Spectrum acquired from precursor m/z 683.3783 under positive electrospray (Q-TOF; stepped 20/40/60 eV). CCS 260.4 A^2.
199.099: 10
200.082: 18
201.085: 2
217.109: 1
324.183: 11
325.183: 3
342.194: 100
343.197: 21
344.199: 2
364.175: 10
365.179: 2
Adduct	[2M+H]+
Formula	C18H23N5O2
Groups	amide, lactam, benzene ring
Smiles	CC1(C)NC(=O)CCC1NC(=O)CCc1nncn1-c1ccccc1
